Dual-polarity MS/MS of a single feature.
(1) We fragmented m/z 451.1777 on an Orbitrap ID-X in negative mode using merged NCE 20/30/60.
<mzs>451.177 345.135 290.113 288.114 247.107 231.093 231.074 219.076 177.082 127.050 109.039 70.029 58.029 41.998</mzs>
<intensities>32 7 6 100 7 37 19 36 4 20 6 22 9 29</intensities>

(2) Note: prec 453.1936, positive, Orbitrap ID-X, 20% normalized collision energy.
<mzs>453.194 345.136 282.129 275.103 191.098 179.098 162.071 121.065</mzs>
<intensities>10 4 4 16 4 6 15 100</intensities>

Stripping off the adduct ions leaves 452.1850 from 451.1777 as [M-H]-; 452.1863 from 453.1936 as [M+H]+.
Proposed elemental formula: C24H25FN4O4
Main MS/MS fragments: from the [M-H]- precursor, 219.076 C11H11N2O3-, 127.050 C5H7N2O2-, 70.029 C3H4NO-, 58.029 C2H4NO-, 41.998 CNO-
Suggested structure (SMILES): COc1ccccc1CN1C(=O)NC(CCC(=O)NCCc2c[nH]c3ccc(F)cc23)C1=O
